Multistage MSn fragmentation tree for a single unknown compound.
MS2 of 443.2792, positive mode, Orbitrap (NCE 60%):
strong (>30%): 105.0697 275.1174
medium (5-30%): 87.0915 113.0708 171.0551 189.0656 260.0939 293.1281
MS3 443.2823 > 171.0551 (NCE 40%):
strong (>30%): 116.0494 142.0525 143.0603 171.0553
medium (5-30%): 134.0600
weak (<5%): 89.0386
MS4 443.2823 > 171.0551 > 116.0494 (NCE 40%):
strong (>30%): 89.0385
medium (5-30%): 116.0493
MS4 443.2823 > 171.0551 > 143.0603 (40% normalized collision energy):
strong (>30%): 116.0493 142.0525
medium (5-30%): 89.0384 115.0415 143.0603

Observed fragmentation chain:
C28H35N4O+ -(C18H28N2)-> C10H7N2O+ -(C2HNO)-> C8H6N+
C28H35N4O+ -(C18H28N2)-> C10H7N2O+ -(CO)-> C9H7N2+
Q: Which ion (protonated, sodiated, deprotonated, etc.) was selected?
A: [M+H]+
Q: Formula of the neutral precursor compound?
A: C28H34N4O
Q: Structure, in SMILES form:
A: Cc1ccc(Cn2cc(-c3ccncc3)cc2C(=O)N2CCN(C3CCCCC3)CC2)cc1
Q: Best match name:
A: 1-CYCLOHEXYL-4-{1-[(4-METHYLPHENYL)METHYL]-4-(PYRIDIN-4-YL)-1H-PYRROLE-2-CARBONYL}PIPERAZINE
